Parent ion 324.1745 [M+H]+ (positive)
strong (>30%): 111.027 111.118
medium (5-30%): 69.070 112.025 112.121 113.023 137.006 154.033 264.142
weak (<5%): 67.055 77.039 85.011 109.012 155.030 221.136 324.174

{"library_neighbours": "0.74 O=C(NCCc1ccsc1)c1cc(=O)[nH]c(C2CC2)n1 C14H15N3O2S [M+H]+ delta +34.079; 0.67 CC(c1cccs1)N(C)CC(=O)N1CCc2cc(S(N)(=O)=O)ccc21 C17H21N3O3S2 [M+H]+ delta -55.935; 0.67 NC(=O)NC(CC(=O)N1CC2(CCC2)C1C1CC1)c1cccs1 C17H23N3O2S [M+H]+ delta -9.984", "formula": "C16H25N3O2S", "precursor_ion": "C16H26N3O2S+", "fragments": "154.033 C7H8NOS+, 137.006 C7H5OS+, 111.118 C8H15+, 111.027 C6H7S+, 69.070 C5H9+", "smiles": "CC1CCC(C)(NC(=O)CC(NC(N)=O)c2cccs2)CC1", "instrument": "Bruker timsTOF Pro 2", "collision_energy": "20/40/60 eV combined", "ccs": "181.3"}
